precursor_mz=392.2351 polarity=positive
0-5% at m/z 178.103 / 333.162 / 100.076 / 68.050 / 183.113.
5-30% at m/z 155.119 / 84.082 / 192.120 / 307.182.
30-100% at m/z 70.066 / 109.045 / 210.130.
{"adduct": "[M+H]+", "formula": "C21H30FN3O3", "diagnostic_ions": "109.045 = fluorobenzyl, 84.082 = tetrahydropyridinium (piperidine type), 70.066 = pyrrolinium (proline/pyrrolidine immonium)", "smiles": "CC(C)NC(=O)N1CCCC1C(=O)N1CCC(OCc2ccc(F)cc2)CC1", "name": "(2S)-2-{4-[(4-fluorophenyl)methoxy]piperidine-1-carbonyl}-N-(propan-2-yl)pyrrolidine-1-carboxamide", "instrument": "Bruker timsTOF Pro 2", "collision_energy": "40 eV", "ccs": "197.6"}
